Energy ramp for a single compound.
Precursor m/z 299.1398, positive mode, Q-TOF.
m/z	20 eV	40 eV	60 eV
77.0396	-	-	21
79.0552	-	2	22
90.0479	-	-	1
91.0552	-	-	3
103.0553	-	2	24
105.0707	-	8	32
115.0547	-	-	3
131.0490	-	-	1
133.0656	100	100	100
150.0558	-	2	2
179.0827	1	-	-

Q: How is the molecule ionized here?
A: [M+H]+
Q: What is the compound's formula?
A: C17H18N2O3
Q: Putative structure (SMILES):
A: Cc1cc(=O)c(C(=O)NCc2ccc3c(c2)CCO3)cn1C
